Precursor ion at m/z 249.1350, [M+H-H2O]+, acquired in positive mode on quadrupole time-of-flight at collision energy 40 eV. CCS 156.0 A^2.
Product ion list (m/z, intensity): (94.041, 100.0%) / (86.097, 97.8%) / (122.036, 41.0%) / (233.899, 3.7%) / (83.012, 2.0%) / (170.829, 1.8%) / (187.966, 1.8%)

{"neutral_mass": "266.1379", "candidate_formulas": "C12H18N4O3 (+1.5 ppm), C12H26O2S2 (+3.3 ppm), C11H22O7 (+6.5 ppm); 11 CHNOPSFCl formulas within 10 ppm", "formula": "C12H18N4O3", "fragments": "122.036 C5H4N3O+; 94.041 C4H4N3+; 86.097 C5H12N+", "smiles": "C(C(=O)O)C(CC)(CC)NC(=O)c1nccnc1N"}
